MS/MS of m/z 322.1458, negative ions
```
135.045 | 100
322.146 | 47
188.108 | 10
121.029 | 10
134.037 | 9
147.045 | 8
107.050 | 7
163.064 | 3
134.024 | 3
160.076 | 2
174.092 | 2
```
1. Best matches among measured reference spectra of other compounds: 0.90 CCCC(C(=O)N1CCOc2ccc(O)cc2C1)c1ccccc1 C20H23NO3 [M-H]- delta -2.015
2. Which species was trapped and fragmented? [M-H]-
3. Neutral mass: 323.1521
4. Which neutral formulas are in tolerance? C20H21NO3 (+2.9 ppm), C18H23F2NS (+3.6 ppm), C11H26N5O2PS (-4.4 ppm), C15H22ClN5O (+5.5 ppm); 32 CHNOPSFCl formulas within 10 ppm
5. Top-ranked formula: C20H21NO3
6. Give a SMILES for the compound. c12ccc(O)cc1CN(C(=O)C1(c3ccccc3)CCC1)CCO2
7. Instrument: Bruker timsTOF Pro 2
8. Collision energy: 20/40/60 eV combined
9. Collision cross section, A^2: 182.2
